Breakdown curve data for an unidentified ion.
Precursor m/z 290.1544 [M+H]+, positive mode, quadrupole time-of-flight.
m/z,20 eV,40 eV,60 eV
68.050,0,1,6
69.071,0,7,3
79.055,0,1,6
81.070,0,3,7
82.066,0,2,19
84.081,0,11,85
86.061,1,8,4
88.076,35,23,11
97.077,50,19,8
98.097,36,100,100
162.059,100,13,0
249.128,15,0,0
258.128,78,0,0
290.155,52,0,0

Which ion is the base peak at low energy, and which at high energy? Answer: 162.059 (C6H12NO2S+) and 98.097 (C6H12N+), respectively.
{"fragments": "258.128 C11H20N3O2S+, 249.128 C10H21N2O3S+, 162.059 C6H12NO2S+, 98.097 C6H12N+, 97.077 C5H9N2+, 88.076 C4H10NO+, 84.081 C5H10N+, 82.066 C5H8N+", "formula": "C12H23N3O3S", "smiles": "COCCN(CCC#N)S(=O)(=O)N1CCCC(C)C1"}
